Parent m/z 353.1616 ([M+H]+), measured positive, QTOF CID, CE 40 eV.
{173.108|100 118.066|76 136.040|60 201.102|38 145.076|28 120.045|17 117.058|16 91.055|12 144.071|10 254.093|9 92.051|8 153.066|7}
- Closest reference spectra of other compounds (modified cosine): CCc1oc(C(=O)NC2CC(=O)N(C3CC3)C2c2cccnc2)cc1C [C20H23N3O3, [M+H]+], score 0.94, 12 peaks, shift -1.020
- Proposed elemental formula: C19H20N4O3
- Which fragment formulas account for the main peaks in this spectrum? 201.102 C12H13N2O+, 173.108 C11H13N2+, 145.076 C9H9N2+, 136.040 C7H6NO2+, 118.066 C8H8N+
- Total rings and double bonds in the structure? 12
- Annotation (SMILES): Cn1cc(C(=O)NC2CC(=O)N(C3CC3)C2c2cccnc2)ccc1=O
